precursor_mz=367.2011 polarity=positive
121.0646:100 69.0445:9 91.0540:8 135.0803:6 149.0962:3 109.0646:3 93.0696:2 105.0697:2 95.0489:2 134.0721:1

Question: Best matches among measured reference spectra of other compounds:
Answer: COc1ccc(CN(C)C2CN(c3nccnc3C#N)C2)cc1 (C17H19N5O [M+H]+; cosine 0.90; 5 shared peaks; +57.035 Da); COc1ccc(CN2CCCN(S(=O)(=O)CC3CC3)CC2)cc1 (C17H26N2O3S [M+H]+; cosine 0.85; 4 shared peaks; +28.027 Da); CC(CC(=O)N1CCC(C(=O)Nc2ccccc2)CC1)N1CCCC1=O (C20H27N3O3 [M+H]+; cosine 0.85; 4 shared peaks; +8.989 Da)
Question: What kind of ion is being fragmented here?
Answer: [M+H]+
Question: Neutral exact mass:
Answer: 366.1943
Question: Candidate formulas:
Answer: C14H30N4O5S (+0.4 ppm), C22H26N2O3 (-1.4 ppm), C17H35ClN2S2 (+2.2 ppm), C15H23FN8O2 (+2.8 ppm); 25 CHNOPSFCl formulas within 5 ppm
Question: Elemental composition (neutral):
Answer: C22H26N2O3
Question: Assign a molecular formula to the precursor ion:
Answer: C22H27N2O3+
Question: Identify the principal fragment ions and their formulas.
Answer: 149.0962 C10H13O+; 135.0803 C9H11O+; 121.0646 C8H9O+; 91.0540 C7H7+; 69.0445 C3H5N2+
Question: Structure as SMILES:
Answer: C(COC(Cn1ccnc1)c1ccc(OC)cc1)Cc1ccc(OC)cc1
Question: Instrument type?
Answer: Orbitrap ID-X
Question: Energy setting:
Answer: NCE 60%
